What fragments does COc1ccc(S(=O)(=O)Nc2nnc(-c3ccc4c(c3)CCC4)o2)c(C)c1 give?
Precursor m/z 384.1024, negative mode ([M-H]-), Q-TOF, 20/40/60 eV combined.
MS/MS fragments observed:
major, >30%: 185.0282 / 225.0345 / 384.1030
moderate, 5-30%: 121.0661 / 146.0488 / 199.0752 / 210.0110
minor, <5%: 106.0431
CCS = 196.5
